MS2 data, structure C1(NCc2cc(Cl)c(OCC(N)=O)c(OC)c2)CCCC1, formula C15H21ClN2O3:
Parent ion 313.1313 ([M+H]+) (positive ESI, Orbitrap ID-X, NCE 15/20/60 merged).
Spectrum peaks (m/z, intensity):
- abundant, over 30%: 228.042 / 171.020
- less abundant, 5 to 30%: 170.037 / 58.028
- low abundance, up to 5%: 313.131 / 155.997
